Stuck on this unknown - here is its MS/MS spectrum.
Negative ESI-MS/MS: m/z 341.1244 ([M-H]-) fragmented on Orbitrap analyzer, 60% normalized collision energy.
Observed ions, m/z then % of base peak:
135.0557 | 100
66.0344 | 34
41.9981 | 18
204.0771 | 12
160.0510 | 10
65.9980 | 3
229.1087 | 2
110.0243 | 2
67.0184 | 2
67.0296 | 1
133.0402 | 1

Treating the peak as [M-H]- leaves a neutral of 341.1244 + 1.0073 = 342.1317 Da.
Accurate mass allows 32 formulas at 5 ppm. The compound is C17H18N4O4 (-3.3 ppm, 11 rings plus double bonds).
Fragments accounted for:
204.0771 C10H10N3O2-, loss of C7H7NO2
160.0510 C8H6N3O-, loss of C9H11NO3
135.0557 C7H7N2O-, loss of C10H10N2O3
66.0344 C4H4N-, loss of C13H13N3O4
41.9981 CNO-, loss of C16H17N3O3; cyanate
Substructure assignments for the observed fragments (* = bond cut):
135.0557 *c1cc(=O)[nH]c(C2CC2)n1
The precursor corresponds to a C17H18N4O4 species with structure O=C(c1ccoc1)N1CCN(C(=O)c2cc(=O)[nH]c(C3CC3)n2)CC1.
Other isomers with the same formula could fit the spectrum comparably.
